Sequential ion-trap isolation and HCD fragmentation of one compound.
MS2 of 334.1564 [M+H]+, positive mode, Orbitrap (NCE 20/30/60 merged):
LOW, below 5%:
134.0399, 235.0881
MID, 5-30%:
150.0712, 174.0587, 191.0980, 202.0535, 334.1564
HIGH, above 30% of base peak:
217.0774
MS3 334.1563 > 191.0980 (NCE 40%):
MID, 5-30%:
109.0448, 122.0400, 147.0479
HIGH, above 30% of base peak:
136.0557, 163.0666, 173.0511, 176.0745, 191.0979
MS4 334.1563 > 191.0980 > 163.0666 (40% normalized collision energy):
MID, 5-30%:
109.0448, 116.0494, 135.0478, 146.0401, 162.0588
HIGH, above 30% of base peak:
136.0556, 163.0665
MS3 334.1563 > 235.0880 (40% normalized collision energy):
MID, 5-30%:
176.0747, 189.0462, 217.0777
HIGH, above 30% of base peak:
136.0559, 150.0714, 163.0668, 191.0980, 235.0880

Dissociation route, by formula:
C17H21FN3O3+ -(C6H9NO3)-> C11H12FN2+ -(C2H4)-> C9H8FN2+
FORMULA	C17H20FN3O3
SMILES	c1(C(=O)NCC(C)CC(=O)O)cnn(-c2ccc(F)cc2)c1CC
